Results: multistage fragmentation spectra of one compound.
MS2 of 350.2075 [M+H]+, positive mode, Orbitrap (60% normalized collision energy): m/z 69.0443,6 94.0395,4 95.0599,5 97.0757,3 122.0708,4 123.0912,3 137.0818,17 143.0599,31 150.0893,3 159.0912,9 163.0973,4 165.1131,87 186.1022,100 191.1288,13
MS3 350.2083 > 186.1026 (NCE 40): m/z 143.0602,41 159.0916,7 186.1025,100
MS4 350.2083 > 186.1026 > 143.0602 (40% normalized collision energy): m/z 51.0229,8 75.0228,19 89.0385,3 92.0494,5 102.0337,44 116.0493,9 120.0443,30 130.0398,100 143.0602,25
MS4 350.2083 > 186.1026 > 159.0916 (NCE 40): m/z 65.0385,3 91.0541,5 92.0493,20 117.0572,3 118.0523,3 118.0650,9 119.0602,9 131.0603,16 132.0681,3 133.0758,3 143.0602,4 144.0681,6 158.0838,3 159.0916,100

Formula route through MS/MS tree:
C19H24N7+ -(C8H12N4)-> C11H12N3+ -(C2H5N)-> C9H7N2+
C19H24N7+ -(C8H12N4)-> C11H12N3+ -(CHN)-> C10H11N2+
{"formula": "C19H23N7", "smiles": "CCNc1ccnc(N2CCN(c3nc4ccccc4nc3C)CC2)n1"}
